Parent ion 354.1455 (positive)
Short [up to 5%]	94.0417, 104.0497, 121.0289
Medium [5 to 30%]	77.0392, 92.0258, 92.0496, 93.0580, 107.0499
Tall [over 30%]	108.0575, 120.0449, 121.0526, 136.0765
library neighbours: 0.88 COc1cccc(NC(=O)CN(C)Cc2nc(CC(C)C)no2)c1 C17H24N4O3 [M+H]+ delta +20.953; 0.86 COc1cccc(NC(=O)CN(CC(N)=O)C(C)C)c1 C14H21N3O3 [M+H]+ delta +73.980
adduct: [M+H]+
neutral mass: 353.1376
candidate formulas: C12H19N9O2S (-0.1 ppm), C13H25Cl2N5O2 (-0.9 ppm), C19H19N3O4 (+1.9 ppm), C11H21ClF5N5 (-6.6 ppm), C19H20ClN5 (-7.1 ppm); 64 CHNOPSFCl formulas within 10 ppm
formula: C19H19N3O4
fragments: 136.0765 C8H10NO+; 121.0526 C7H7NO+; 120.0449 C7H6NO+
diagnostic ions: 77.0392 = phenyl
smiles: COc1cccc(N2CC(C(=O)Nc3ccc(C(N)=O)cc3)CC2=O)c1
name: N-(4-carbamoylphenyl)-1-(3-methoxyphenyl)-5-oxopyrrolidine-3-carboxamide
instrument: Bruker timsTOF Pro 2
collision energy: 60 eV
ccs: 193.4
